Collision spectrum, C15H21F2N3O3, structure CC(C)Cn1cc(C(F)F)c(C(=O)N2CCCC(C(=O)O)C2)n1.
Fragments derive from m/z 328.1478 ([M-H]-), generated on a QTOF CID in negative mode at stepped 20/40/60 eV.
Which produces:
328.147,100%; 133.077,79%; 173.090,65%; 284.158,53%; 118.053,13%; 117.045,8%; 153.080,6%
